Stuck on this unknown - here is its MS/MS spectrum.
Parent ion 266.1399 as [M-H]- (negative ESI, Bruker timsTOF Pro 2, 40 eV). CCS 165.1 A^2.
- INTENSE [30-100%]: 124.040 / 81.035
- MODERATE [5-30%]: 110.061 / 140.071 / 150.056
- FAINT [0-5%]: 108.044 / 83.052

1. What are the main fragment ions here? 124.040 C6H6NO2-; 110.061 C6H8NO-; 81.035 C5H5O-
2. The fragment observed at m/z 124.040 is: C6H6NO2-
3. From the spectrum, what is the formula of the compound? C14H21NO4
4. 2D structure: Cc1occc1C(=O)NC(CCO)C1CCOCC1
